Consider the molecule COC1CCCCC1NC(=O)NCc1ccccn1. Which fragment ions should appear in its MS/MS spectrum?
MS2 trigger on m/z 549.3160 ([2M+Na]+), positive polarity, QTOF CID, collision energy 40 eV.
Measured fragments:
| mz | Rel. Int. |
| :-: | :-: |
| 131.0589 | 0.17 |
| 152.1058 | 0.05 |
| 157.0385 | 0.03 |
| 178.0855 | 0.04 |
| 286.1532 | 1.00 |
CCS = 235.5
